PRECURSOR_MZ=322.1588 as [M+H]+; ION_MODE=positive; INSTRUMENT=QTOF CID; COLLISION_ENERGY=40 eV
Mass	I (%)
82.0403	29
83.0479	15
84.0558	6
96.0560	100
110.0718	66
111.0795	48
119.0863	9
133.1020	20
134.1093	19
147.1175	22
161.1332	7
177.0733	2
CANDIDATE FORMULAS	C16H23N3O2S (+1.3 ppm), C13H21F2N3O4 (+4.7 ppm), C8H22ClF2N7O2 (+7.4 ppm), C9H23F3N5O2P (-8.2 ppm), C10H23ClF3N5O (-8.7 ppm); 33 CHNOPSFCl formulas within 10 ppm
FORMULA	C16H23N3O2S
FRAGMENTS	147.1175 C11H15+; 133.1020 C10H13+; 110.0718 C5H8N3+; 96.0560 C4H6N3+; 82.0403 C3H4N3+
RDBE	7
SMILES	CCn1ncnc1CS(=O)(=O)c1c(C)c(C)c(C)c(C)c1C
NAME	1-ethyl-5-[(2,3,4,5,6-pentamethylbenzenesulfonyl)methyl]-1H-1,2,4-triazole
